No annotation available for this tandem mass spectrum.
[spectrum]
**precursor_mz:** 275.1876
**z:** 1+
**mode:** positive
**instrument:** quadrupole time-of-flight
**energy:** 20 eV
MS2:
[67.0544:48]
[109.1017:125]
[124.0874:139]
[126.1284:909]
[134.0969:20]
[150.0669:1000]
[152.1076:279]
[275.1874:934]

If [M+H]+ is correct, the neutral compound is 275.1876 - 1.0073 = 274.1803 Da.
Filtering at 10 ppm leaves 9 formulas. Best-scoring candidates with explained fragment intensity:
C12H23FN4O2 -0.7 ppm, 60%
C13H27N2O2P -2.5 ppm, 54%
C15H22N4O +3.5 ppm, 100%
C12H26N4OS -8.8 ppm, 60%
C8H19FN10 +9.1 ppm, 49%
Of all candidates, C15H22N4O explains the product ions best (+3.5 ppm, RDBE 7).
Main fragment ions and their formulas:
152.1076 C9H14NO+, loss of C6H9N3
150.0669 C7H8N3O+, loss of C8H15N
126.1284 C8H16N+, loss of C7H7N3O
124.0874 C6H10N3+, loss of C9H13NO
109.1017 C8H13+, loss of C7H10N4O
67.0544 C5H7+, loss of C10H16N4O
Likely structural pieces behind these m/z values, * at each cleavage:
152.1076 *C(=O)N1CCCC1C1CCC1
150.0669 *C(=O)Nc1cc(C)c(C)nn1
126.1284 *N1CCCC1C1CCC1
124.0874 *Nc1cc(C)c(C)nn1
Best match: Cc1cc(NC(=O)N2CCCC2C2CCC2)nnc1C [C15H22N4O]
